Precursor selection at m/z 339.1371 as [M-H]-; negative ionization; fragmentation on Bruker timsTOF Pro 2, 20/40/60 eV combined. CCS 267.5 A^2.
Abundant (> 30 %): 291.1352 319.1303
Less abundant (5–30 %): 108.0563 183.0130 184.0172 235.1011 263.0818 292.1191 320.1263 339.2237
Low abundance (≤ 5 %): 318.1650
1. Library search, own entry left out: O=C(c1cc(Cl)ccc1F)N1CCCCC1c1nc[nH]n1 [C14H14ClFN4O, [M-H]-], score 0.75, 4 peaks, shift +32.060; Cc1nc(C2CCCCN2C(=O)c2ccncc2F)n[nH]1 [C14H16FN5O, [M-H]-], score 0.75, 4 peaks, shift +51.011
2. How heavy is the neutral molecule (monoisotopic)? 340.1448
3. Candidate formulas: C17H17FN6O (-1.2 ppm), C12H20N8O2S (+4.1 ppm), C19H26ClFS (+4.7 ppm), C14H21ClN6O2 (+8.6 ppm), C21H21FO3 (-9.1 ppm); 61 CHNOPSFCl formulas within 10 ppm
4. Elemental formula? C17H17FN6O
5. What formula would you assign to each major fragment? 319.1303 C17H15N6O-; 292.1191 C16H14N5O-; 291.1352 C16H15N6-; 263.0818 C14H9N5O-; 108.0563 C5H6N3-
6. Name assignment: 6-fluoro-7-[2-(5-methyl-1H-1,2,4-triazol-3-yl)piperidine-1-carbonyl]quinoxaline
7. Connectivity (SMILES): Cc1nc(C2CCCCN2C(=O)c2cc3nccnc3cc2F)n[nH]1
